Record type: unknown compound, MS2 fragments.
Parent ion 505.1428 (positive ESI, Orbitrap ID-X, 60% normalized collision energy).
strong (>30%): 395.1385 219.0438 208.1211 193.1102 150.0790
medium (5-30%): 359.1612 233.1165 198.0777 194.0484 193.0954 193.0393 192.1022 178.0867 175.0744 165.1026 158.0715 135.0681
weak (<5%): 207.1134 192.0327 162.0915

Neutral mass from [M+H]+: 505.1428 - 1.0073 = 504.1355 Da.
Even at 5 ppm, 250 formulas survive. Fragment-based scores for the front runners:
C22H23Cl2FN8O -0.1 ppm, 100%
C19H25F5N2O6S +0.3 ppm, 100%
C25H18F2N6O4 -0.5 ppm, 100%
C16H20F3N10O4P -0.7 ppm, 100%
C22H25ClN6O4S +1.7 ppm, 100%
No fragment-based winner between C22H25ClN6O4S and C25H18F2N6O4; C22H25ClN6O4S is assigned (+1.7 ppm, RDBE 13).
Formulas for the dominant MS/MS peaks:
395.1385 C20H20ClN6O+, loss of C2H6O3S
359.1612 C20H19N6O+, loss of C2H7ClO3S
198.0777 C10H8N5+, loss of C12H18ClNO4S
192.1022 C11H14NO2+, loss of C11H12ClN5O2S
178.0867 C10H12NO2+, loss of C12H14ClN5O2S
165.1026 C9H13N2O+, loss of C13H13ClN4O3S
162.0915 C10H12NO+, loss of C12H14ClN5O3S
Conclusion: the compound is COc1cc(N2CCOCC2)ccc1Nc1ncc(Cl)c(Nc2ccccc2NS(C)(=O)=O)n1, formula C22H25ClN6O4S.
State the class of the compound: Morpholines
